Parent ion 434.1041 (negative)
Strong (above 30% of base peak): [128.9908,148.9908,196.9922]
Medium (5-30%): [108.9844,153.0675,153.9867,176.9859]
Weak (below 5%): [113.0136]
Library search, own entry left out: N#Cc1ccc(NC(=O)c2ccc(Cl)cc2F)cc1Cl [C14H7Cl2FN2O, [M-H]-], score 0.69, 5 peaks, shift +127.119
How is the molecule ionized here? [M-H]-
Formulas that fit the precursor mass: C20H22F5NS2 (0.0 ppm), C19H19ClFN5O4 (+1.0 ppm), C19H19ClF5N3O (-5.3 ppm); 242 CHNOPSFCl formulas within 10 ppm
Which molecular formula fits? C19H19ClFN5O4
Annotate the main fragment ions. 196.9922 C8H3ClFN2O-, 148.9908 C7H2ClN2-, 128.9908 C6H3ClF-
SMILES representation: O=C(CCN1C(=O)NC2(CCCC2)C1=O)NCc1noc(-c2ccc(Cl)cc2F)n1
Which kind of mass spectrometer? Bruker timsTOF Pro 2
Which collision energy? 60 eV
CCS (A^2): 217.1
